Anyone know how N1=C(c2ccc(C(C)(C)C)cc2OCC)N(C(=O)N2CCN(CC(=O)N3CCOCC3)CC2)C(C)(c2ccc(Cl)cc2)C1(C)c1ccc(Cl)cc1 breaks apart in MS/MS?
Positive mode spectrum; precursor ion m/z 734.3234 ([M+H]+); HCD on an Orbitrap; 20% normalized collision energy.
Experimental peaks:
• 125.071	45 C6H9N2O+
• 204.139	32 C13H18NO+
• 212.140	145 C10H18N3O2+
• 240.135	999 C11H18N3O3+
• 734.323	58 C40H50Cl2N5O4+
